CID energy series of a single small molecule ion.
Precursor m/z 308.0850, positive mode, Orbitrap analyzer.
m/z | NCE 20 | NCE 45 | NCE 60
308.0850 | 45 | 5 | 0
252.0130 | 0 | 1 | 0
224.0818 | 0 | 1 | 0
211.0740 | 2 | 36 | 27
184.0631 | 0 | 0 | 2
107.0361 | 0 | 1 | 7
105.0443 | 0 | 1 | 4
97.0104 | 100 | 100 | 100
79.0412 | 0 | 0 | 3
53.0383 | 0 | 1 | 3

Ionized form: [M+H]+. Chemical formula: C17H13N3OS. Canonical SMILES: c1(-c2nc3cc(NCc4cccs4)ccc3o2)cccnc1.
